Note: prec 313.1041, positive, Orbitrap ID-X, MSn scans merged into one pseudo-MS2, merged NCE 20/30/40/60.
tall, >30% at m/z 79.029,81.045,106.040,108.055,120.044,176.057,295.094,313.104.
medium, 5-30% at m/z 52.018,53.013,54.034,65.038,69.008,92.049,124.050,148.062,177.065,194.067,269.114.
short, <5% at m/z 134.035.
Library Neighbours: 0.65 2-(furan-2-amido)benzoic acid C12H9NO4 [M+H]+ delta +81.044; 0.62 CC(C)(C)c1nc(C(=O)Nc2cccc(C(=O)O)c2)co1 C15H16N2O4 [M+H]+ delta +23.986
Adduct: [M+H]+
Formula: C14H12N6O3
Precursor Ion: C14H13N6O3+
Neutral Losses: H2O (water) to 295.094; CO2 (carbon dioxide) to 269.114
Rdbe: 12
Class: Pteridines and derivatives
Smiles: Nc1nc(=O)c2nc(CNc3ccc(C(=O)O)cc3)cnc2[nH]1
